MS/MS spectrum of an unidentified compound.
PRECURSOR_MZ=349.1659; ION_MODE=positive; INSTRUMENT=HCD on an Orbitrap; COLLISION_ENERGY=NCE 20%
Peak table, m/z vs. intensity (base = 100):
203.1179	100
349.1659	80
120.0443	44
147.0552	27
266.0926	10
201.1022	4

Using [M+H]+, the arithmetic 349.1659 - 1.0073 gives 348.1586 Da for M.
Even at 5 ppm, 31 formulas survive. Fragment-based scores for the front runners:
C20H20N4O2 0.0 ppm, 100%
C11H22FN8O2P -0.3 ppm, 100%
C10H18F2N10O2 +1.1 ppm, 100%
C17H21FN4O3 -3.3 ppm, 94%
C13H17FN10O +4.4 ppm, 94%
Parsimony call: C20H20N4O2 (0.0 ppm, RDBE 13) beats C10H18F2N10O2, which covers the fragments equally but needs more heteroatom kinds.
Explained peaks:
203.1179 C12H15N2O+, loss of C8H6N2O
201.1022 C12H13N2O+, loss of C8H8N2O
147.0552 C8H7N2O+, loss of C12H14N2O
120.0443 C7H6NO+, loss of C13H15N3O
Assigned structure Cc1ccncc1C(=O)N1CCC(n2cnc3ccccc3c2=O)CC1; molecular formula C20H20N4O2.
